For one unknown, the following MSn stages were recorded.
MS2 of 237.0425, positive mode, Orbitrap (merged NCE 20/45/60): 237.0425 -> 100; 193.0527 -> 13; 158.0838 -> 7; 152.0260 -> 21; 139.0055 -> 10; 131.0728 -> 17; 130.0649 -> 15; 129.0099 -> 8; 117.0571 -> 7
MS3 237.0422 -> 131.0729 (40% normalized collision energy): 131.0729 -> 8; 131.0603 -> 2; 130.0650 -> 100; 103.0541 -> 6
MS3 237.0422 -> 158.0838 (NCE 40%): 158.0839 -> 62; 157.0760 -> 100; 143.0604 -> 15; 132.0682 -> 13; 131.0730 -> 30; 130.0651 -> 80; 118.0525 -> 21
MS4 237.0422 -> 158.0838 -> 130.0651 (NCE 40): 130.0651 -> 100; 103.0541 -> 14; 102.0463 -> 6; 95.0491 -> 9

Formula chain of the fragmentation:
C11H10ClN2O2+ -(CClO2)-> C10H10N2+ -(CH2N)-> C9H8N+
Question: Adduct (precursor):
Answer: [M+H]+
Question: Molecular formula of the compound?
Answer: C11H9ClN2O2
Question: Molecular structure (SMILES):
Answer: c1(Cl)ccc(-n2ncc(C(=O)O)c2C)cc1
